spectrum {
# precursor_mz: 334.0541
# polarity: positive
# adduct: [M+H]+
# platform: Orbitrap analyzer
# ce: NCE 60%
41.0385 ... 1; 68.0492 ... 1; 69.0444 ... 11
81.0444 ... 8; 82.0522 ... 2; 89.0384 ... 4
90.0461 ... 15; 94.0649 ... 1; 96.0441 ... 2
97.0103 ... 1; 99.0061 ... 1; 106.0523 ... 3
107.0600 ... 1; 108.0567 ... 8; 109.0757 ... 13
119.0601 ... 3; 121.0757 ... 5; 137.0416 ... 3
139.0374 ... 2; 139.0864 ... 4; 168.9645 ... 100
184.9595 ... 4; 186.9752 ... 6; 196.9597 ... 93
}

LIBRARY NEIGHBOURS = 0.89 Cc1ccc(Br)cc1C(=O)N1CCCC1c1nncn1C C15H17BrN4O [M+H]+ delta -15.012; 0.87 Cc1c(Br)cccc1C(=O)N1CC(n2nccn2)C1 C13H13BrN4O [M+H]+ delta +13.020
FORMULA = C15H16BrN3O
FRAGMENTS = 196.9597 C8H6BrO+; 168.9645 C7H6Br+; 109.0757 C6H9N2+; 90.0461 C7H6+; 69.0444 C3H5N2+
SMILES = Cc1c(Br)cccc1C(=O)N1CC(Cn2ccnc2)C1
